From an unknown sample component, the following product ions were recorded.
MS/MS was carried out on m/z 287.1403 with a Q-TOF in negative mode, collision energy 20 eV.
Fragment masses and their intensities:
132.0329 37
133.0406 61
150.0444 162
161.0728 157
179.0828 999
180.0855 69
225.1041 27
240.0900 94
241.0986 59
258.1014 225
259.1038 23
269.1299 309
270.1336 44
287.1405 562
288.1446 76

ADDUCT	[M-H]-
NEUTRAL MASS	288.1474
PRECURSOR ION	C16H19N2O3-
FORMULA	C16H20N2O3
GROUPS	amide; benzene ring
SMILES	c1cc(OCC)cc(C(N)=O)c1NC(=O)CC1C=CCC1
